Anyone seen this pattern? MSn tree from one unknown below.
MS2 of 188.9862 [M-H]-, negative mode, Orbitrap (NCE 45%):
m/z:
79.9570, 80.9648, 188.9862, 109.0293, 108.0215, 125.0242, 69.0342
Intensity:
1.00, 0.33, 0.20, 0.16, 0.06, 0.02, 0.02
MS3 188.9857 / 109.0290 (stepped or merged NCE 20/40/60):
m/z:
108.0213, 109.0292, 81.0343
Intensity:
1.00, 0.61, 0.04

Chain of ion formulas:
C6H5O5S-, minus O3S gives C6H5O2-
Q: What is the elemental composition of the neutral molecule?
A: C6H6O5S
Q: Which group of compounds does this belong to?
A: Benzenesulfonic acids and derivatives
Q: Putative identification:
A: 2,5-Dihydroxybenzenesulfonic Acid
Q: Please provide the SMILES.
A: O=S(=O)(O)c1cc(O)ccc1O
